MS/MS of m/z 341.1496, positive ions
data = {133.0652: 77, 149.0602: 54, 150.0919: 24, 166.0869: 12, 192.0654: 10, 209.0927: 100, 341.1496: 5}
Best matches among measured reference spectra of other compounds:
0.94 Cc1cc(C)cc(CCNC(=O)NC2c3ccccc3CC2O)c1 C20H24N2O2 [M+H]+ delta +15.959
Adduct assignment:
[M+H]+
What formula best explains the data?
C19H20N2O4
Proposed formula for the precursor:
C19H21N2O4+
Assign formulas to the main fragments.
209.0927 C10H13N2O3+, 149.0602 C9H9O2+, 133.0652 C9H9O+
Which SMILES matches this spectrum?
O=C(NCCc1ccc2c(c1)OCO2)NC1c2ccccc2CC1O
MS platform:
Bruker timsTOF Pro 2
Energy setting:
20 eV
CCS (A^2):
170.0
